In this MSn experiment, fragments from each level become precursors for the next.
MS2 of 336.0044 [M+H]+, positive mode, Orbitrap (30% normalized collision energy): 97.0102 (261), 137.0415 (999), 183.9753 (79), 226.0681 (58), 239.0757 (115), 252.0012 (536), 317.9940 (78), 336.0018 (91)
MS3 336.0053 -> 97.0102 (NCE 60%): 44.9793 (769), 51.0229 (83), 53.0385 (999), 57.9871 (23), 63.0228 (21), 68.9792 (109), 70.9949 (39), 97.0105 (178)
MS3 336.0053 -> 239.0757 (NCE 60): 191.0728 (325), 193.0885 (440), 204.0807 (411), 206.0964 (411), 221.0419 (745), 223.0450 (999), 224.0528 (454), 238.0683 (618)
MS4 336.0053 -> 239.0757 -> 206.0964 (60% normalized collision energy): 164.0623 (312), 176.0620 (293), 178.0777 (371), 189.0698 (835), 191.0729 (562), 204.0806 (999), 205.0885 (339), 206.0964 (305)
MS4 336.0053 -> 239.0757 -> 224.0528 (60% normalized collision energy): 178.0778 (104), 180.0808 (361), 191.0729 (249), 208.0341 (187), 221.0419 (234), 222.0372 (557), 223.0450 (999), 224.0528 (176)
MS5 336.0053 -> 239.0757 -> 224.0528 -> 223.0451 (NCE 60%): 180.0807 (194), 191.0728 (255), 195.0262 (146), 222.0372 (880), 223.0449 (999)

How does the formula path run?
C15H15BrNOS+ -(C10H10BrNO)-> C5H5S+
C15H15BrNOS+ -(BrH2O)-> C15H13NS+ -(HS)-> C15H12N+
C15H15BrNOS+ -(BrH2O)-> C15H13NS+ -(CH3)-> C14H10NS+ -(H)-> C14H9NS+
1. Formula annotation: C15H14BrNOS
2. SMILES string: Brc1ccc2c(c1)C1OCCC1C(c1cccs1)N2
